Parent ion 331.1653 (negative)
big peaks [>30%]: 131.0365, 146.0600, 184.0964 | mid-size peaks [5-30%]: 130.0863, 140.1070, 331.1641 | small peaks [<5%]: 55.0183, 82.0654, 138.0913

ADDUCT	[M-H]-
FORMULA	C18H24N2O4
RDBE	8
CLASS	Carboxylic acids and derivatives / Amino acids, peptides, and analogues
SMILES	COc1cccc2ccn(CCC(=O)NC(CC(C)C)C(=O)O)c12
INSTRUMENT	Orbitrap ID-X
COLLISION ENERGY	stepped or merged NCE 20/30/60
